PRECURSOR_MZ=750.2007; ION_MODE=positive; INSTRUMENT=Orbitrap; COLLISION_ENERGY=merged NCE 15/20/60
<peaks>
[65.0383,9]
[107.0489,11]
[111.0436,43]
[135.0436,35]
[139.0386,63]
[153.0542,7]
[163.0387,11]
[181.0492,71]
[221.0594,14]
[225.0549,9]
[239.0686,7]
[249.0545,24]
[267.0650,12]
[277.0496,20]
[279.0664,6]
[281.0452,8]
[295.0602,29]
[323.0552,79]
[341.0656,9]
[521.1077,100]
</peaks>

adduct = [M+NH4]+
neutral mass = 732.1690
formula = C37H32O16
groups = carboxylic acid; ester; phenol; methoxy; benzene ring
smiles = COC(=O)C(Cc1ccc(O)c(O)c1)OC(=O)C1c2c(C=CC(=O)OC(Cc3ccc(O)c(O)c3)C(=O)O)ccc(O)c2OC1c1ccc(O)c(O)c1
name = 9''-Methyl salvianolate B
